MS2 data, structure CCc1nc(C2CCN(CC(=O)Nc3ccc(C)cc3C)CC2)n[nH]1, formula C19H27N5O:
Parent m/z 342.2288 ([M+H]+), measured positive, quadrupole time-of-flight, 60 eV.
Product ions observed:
large	150.103
medium	193.146,135.080,96.082,95.062,78.035
small	122.072,94.066,81.058
